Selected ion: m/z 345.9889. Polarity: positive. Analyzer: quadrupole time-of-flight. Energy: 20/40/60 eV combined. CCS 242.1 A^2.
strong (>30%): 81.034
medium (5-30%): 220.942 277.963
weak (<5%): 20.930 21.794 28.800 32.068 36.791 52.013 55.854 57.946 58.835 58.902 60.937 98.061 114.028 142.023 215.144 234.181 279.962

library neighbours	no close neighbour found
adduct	[M+H]+
formula	C13H10BrF2NO3
fragments	277.963 C9H7BrF2NO2+, 220.942 C7H4BrF2O+, 114.028 C6H4F2+
smiles	O=C(COc1cc(Br)cc(F)c1F)NCc1ccco1
